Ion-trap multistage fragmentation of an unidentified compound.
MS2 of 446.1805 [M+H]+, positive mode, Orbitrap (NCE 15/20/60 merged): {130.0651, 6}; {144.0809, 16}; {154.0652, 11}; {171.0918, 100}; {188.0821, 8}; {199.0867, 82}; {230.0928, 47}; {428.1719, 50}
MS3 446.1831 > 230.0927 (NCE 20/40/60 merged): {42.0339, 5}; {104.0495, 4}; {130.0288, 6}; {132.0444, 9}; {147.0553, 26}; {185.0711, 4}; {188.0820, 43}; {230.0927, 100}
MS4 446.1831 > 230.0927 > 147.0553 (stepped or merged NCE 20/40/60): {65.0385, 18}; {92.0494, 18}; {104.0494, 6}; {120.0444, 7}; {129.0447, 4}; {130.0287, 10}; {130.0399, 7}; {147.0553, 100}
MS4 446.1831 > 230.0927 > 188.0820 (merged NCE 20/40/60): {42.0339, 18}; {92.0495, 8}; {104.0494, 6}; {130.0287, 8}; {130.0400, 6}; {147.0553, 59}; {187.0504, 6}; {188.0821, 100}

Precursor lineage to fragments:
C24H24N5O4+ -(C12H12N2O2)-> C12H12N3O2+ -(C4H5NO)-> C8H7N2O+
C24H24N5O4+ -(C12H12N2O2)-> C12H12N3O2+ -(C2H2O)-> C10H10N3O+
Q: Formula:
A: C24H23N5O4
Q: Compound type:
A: Organoheterocyclic compounds > Diazanaphthalenes > Benzodiazines
Q: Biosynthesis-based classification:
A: Alkaloids; Anthranilic acid alkaloids; Quinazoline alkaloids
Q: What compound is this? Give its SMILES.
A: CC1NC2N(C1=O)c1ccccc1C2(O)CC1C(=O)NC(C)c2nc3ccccc3c(=O)n21
Q: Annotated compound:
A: Fumiquinazoline a
Q: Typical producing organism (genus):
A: Aspergillus
